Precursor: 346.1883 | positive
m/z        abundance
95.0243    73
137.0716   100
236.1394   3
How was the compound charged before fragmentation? [M+H]+. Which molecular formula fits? C17H23N5O3. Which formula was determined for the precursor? C17H24N5O3+. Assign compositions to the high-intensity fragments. 236.1394 C12H18N3O2+; 137.0716 C7H9N2O+; 95.0243 C4H3N2O+. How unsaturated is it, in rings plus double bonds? 9. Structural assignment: CC1OCCN(C(=O)c2cn(C(C)C)cn2)C1c1nc(C2CC2)no1. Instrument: Bruker timsTOF Pro 2. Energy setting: 40 eV. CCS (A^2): 185.6.
